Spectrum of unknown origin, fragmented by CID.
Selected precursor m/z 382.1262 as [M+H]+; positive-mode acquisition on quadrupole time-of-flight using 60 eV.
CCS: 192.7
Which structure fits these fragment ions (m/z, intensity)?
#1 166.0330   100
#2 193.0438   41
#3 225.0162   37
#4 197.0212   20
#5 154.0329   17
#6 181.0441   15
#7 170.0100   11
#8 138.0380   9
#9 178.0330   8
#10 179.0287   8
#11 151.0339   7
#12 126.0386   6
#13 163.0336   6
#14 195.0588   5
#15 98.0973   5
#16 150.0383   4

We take [M+H]+, so the intact neutral weighs 382.1262 - 1.0073 = 381.1189 Da.
A 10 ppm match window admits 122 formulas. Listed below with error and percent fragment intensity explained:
C14H24FN3O4S2 -0.8 ppm, 100%
C12H18F3N7O2S -1.5 ppm, 100%
C17H23N3O3S2 +2.2 ppm, 100%
Tied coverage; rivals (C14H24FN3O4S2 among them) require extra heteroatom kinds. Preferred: C17H23N3O3S2, +2.2 ppm, RDBE 8.
Product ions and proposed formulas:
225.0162 C9H9N2OS2+, loss of C8H15NO2
197.0212 C8H9N2S2+, loss of C9H15NO3
193.0438 C9H9N2OS+, loss of C8H15NO2S
181.0441 C8H9N2OS+, loss of C9H15NO2S
179.0287 C8H7N2OS+, loss of C9H17NO2S
178.0330 C9H8NOS+, loss of C8H16N2O2S
166.0330 C8H8NOS+, loss of C9H16N2O2S
154.0329 C7H8NOS+, loss of C10H16N2O2S
138.0380 C7H8NS+, loss of C10H16N2O3S
Parts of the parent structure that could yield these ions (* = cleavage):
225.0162 *SCc1nc2sc(C)c(C)c2c(=O)[nH]1
193.0438 *Cc1nc2sc(C)c(C)c2c(=O)[nH]1
181.0441 *c1nc2sc(C)c(C)c2c(=O)[nH]1
179.0287 *c1nc2sc(C)c(C)c2c(=O)[nH]1
The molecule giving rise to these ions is Cc1sc2nc(CSCC(=O)N3CC(C)OC(C)C3)[nH]c(=O)c2c1C (C17H23N3O3S2).
